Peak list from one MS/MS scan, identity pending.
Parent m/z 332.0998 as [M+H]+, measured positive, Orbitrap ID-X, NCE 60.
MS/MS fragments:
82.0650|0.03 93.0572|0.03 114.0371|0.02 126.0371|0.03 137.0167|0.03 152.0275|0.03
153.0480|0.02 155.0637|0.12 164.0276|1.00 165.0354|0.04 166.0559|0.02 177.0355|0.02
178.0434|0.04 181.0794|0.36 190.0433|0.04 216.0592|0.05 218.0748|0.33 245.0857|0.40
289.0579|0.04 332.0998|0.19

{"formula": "C15H17N5S2", "smiles": "CCc1nnc(C2CCN(c3ncnc4ccsc34)CC2)s1"}
